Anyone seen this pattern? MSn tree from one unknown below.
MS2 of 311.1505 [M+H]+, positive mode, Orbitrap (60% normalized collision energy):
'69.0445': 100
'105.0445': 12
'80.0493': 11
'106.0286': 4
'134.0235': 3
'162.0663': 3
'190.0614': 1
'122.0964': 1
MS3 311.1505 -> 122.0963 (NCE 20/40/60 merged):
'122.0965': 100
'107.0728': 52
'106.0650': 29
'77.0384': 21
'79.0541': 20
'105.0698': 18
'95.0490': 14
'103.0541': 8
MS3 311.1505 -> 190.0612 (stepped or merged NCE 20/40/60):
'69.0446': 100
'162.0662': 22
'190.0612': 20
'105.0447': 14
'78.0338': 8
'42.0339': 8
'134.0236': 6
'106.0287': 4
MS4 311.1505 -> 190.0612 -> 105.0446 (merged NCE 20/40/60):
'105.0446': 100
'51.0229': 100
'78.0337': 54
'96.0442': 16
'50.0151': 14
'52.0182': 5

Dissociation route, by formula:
C17H19N4O2+ -(C9H7N3O2)-> C8H12N+
C17H19N4O2+ -(C8H11N)-> C9H8N3O2+ -(C3H3NO2)-> C6H5N2+
FORMULA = C17H18N4O2
SMILES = Cc1cc(C)cc(NC(=O)c2cccn2Cc2noc(C)n2)c1
